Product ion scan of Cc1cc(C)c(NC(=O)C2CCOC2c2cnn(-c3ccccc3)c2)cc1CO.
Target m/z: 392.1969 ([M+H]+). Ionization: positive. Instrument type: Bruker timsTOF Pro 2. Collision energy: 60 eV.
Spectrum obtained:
TALL, above 30% of base peak at m/z 134.0971 [C9H12N+].
MEDIUM, 5-30% at m/z 119.0738 [C8H9N+]; 91.0547 [C7H7+]; 145.0772 [C9H9N2+]; 118.0664 [C8H8N+]; 115.0551 [C9H7+].
SHORT, below 5% at m/z 107.0862 [C8H11+]; 79.0546 [C6H7+]; 105.0702 [C8H9+]; 117.0706 [C9H9+].
CCS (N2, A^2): 190.7
